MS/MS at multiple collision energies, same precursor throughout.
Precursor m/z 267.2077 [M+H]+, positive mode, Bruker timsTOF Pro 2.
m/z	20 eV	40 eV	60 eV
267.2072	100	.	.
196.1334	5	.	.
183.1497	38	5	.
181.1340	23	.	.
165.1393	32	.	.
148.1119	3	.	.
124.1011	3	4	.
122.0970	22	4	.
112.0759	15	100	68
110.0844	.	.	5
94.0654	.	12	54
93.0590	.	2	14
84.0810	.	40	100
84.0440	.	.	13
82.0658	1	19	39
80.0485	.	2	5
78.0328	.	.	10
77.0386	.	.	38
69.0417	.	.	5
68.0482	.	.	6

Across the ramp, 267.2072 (C15H27N2O2+) is the base peak at the low end and 84.0810 (C5H10N+) at the high end.
Q: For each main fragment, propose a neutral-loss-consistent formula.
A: 183.1497 C10H19N2O+, 181.1340 C10H17N2O+, 165.1393 C10H17N2+, 122.0970 C8H12N+, 112.0759 C6H10NO+, 94.0654 C6H8N+, 93.0590 C6H7N+, 84.0810 C5H10N+
Q: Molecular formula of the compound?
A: C15H26N2O2
Q: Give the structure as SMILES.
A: CC(C)(C)C(=O)N1CCC(C(=O)NCC2CC2)CC1
